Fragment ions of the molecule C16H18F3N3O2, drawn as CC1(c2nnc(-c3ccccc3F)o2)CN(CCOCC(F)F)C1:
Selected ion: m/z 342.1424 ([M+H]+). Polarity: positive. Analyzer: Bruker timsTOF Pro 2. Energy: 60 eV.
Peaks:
  122.0404 1000
  177.0828 825 <C10H10FN2+>
  123.0245 562
  162.0713 547
  142.0533 497
  109.0452 403 <C7H6F+>
  95.0294 387 <C6H4F+>
  130.0658 273 <C6H9FNO+>
  102.0340 270
  136.0562 254
  135.0485 250 <C5H7F2NO+>
  103.0545 212
  137.0548 193
  116.0498 184
  115.0546 163
  205.0777 162 <C11H10FN2O+>
  69.0337 134 <C4H5O+>
  133.0456 109 <C6H7F2O+>
  150.0716 101
  89.0383 87
